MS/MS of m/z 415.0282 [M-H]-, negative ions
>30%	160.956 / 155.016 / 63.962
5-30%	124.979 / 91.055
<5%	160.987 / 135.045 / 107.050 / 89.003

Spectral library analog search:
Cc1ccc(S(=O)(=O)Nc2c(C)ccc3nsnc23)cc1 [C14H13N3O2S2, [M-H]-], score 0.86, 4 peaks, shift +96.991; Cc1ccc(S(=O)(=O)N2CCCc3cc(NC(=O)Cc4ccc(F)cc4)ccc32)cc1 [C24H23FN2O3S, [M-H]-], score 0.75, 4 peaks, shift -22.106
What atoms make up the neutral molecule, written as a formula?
C17H18Cl2N2O4S
Peak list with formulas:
107.050 C7H7O-; 91.055 C7H7-; 63.962 O2S-
Annotated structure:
Cc1ccc(S(=O)(=O)NNC(=O)CCCOc2ccc(Cl)cc2Cl)cc1
Instrument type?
Orbitrap ID-X
CE:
60% (normalized)
